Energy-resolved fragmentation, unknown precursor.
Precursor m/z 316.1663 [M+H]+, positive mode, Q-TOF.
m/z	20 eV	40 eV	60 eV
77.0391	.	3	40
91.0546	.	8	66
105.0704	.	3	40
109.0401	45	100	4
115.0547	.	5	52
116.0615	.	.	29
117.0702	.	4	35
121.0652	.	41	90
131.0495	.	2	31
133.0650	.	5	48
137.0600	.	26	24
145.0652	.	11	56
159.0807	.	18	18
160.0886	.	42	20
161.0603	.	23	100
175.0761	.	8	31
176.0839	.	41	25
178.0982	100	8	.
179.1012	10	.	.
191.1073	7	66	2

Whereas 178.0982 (C9H12N3O+) is the most intense fragment under gentle conditions, 161.0603 (C10H9O2+) prevails under harsh ones.
Q: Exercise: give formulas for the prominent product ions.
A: 191.1073 C12H15O2+; 178.0982 C9H12N3O+; 176.0839 C9H10N3O+; 175.0761 C11H11O2+; 161.0603 C10H9O2+; 160.0886 C9H10N3+; 159.0807 C11H11O+; 145.0652 C10H9O+
Q: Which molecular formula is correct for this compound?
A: C17H21N3O3
Q: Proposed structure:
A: COc1ccc(C2CCCN2c2nc(C3CC3)no2)c(OC)c1
